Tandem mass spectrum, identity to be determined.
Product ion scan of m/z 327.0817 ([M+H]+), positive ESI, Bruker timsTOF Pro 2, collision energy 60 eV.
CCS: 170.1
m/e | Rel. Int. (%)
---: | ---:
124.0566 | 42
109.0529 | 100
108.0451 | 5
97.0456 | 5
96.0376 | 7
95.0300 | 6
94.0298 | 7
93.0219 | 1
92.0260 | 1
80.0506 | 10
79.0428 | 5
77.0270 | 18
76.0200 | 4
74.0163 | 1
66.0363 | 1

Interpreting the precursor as [M+H]+ gives M = 327.0817 - 1.0073, i.e. 326.0744 Da.
Filtering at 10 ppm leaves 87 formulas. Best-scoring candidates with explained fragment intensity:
C12H9F3N6O2 +1.6 ppm, 100%
C15H11FN6S -1.7 ppm, 100%
C9H10F4N6O3 -1.9 ppm, 100%
C14H15FN2O4S +2.4 ppm, 100%
Equally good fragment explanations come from C14H15FN2O4S and C12H9F3N6O2. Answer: C14H15FN2O4S, with +2.4 ppm error and RDBE 8.
Interpreting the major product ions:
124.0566 C7H7FN+, loss of C7H9NO4S
97.0456 C6H6F+, loss of C8H10N2O4S
96.0376 C6H5F+, loss of C8H11N2O4S
95.0300 C6H4F+, loss of C8H12N2O4S
Pieces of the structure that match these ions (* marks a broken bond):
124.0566 *CN(*)c1cccc(F)c1
97.0456 *c1cccc(F)c1
96.0376 *c1cccc(F)c1
95.0300 *c1cccc(F)c1
With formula C14H15FN2O4S, the structure that explains the spectrum is COc1ccc(S(=O)(=O)N(CCO)c2cccc(F)c2)cn1.
